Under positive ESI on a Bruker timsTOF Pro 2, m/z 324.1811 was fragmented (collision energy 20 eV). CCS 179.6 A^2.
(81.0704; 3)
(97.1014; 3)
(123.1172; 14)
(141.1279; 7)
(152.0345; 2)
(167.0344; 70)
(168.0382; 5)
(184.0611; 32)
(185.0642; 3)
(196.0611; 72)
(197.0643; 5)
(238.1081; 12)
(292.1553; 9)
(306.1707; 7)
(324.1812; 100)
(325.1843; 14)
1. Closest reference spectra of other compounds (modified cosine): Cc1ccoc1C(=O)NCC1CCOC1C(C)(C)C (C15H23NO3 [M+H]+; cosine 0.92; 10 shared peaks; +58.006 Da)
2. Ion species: [M+H]+
3. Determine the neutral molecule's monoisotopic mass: 323.1733
4. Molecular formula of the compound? C17H25NO5
5. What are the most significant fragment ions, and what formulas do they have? 306.1707 C17H24NO4+, 292.1553 C16H22NO4+, 238.1081 C12H16NO4+, 196.0611 C9H10NO4+, 184.0611 C8H10NO4+, 167.0344 C8H7O4+, 141.1279 C9H17O+, 123.1172 C9H15+
6. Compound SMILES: COC(=O)c1oc(C(=O)NCC(C)(C)C2CCOCC2)cc1C
